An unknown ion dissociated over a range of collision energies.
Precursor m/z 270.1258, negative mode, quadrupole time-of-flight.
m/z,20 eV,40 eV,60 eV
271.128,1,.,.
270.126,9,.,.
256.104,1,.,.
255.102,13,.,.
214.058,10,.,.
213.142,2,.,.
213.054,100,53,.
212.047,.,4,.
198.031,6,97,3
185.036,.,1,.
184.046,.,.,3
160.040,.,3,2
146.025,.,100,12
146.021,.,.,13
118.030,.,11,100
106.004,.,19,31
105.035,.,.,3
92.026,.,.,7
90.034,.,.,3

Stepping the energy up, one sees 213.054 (C11H7N3O2-) lose its lead to 118.030 (C7H4NO-).
{"adduct": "[M-H]-", "fragments": "255.102 C14H13N3O2-, 213.054 C11H7N3O2-, 198.031 C10H4N3O2-, 118.030 C7H4NO-, 106.004 C4N3O-", "formula": "C15H17N3O2", "smiles": "COc1ccc(-c2nc(C#N)c(NCC(C)C)o2)cc1"}
